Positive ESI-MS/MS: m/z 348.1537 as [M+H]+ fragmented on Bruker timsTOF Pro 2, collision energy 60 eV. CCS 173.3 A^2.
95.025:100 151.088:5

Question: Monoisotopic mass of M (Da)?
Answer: 347.1457
Question: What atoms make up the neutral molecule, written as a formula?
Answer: C15H20F3N3O3
Question: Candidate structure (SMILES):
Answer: CC(C)Cn1cc(C(=O)N2CC(C(=O)O)CC(C(F)(F)F)C2)cn1
